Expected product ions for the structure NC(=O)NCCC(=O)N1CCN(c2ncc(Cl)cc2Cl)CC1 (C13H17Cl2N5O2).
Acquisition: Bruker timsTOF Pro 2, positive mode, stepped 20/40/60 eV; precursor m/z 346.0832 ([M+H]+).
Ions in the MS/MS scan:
# abundant, > 30 %
188.999 [C7H7Cl2N2+] 232.041 [C9H12Cl2N3+] 303.078 [C12H17Cl2N4O+] 329.057 [C13H15Cl2N4O2+]
# less abundant, 5–30 %
215.015 [C9H9Cl2N2+] 258.020 [C10H10Cl2N3O+] 286.051 [C12H14Cl2N3O+]
# low abundance, ≤ 5 %
145.957 [C5H2Cl2N+] 153.022 [C7H6ClN2+] 162.984 [C5H5Cl2N2+] 216.010 [C8H8Cl2N3+] 286.015 [C11H10Cl2N3O2+]
